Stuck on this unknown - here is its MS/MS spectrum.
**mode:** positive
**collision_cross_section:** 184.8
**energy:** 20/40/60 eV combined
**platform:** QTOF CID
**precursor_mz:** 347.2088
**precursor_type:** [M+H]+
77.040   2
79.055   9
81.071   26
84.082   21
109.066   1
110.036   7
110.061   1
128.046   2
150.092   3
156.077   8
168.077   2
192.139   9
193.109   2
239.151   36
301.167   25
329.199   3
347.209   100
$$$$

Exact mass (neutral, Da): 346.2005
Parent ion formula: C18H27N4O3+
Which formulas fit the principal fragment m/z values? 301.167 C16H21N4O2+, 239.151 C11H19N4O2+, 81.071 C6H9+
Q: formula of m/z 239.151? C11H19N4O2+
Loss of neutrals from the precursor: C2H6O (ethanol) to 301.167
Are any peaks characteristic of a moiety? 84.082 = tetrahydropyridinium (piperidine type)
Based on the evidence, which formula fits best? C18H26N4O3
RDBE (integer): 8
Substructure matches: ester, amide, piperidine, pyrazole
Annotated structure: C(C)OC(=O)c1c[nH]n(C2CCN(C(=O)C3CC=CCC3)CC2)c1=N
